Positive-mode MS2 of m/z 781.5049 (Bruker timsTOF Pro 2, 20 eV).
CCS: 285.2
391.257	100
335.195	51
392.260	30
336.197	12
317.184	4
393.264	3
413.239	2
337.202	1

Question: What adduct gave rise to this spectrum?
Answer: [2M+H]+
Question: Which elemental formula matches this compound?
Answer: C20H33F3N2O2
Question: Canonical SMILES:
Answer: O=C(NCCC1CC(OC(C)(C)C)C1)N1CCC(C(F)(F)F)C2(CCC2)C1
